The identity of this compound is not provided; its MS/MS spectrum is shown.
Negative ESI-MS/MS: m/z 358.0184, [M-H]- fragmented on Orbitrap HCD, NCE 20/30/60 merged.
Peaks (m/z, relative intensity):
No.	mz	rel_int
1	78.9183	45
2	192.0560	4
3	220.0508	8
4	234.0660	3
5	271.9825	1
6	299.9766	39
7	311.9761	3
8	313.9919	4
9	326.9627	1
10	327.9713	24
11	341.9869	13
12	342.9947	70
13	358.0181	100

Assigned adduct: [M-H]-. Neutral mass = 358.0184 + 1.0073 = 359.0257 Da.
The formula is C16H14BrN3O2 (-3.5 ppm, RDBE 11).
Going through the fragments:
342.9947 C15H10BrN3O2-, loss of a methyl radical (CH3)
341.9869 C15H9BrN3O2-, loss of CH4
327.9713 C14H7BrN3O2-, loss of C2H6
313.9919 C14H9BrN3O-, loss of C2H4O
299.9766 C13H7BrN3O-, loss of C3H6O
234.0660 C14H8N3O-, loss of C2H5BrO
78.9183 Br-, loss of C16H13N3O2; bromide
Fragment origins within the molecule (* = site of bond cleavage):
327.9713 *Oc1cc2ncnc(Nc3cccc(Br)c3)c2cc1O*
Molecule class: Benzodiazines
ID: COc1cc2ncnc(Nc3cccc(Br)c3)c2cc1OC  FORMULA: C16H14BrN3O2
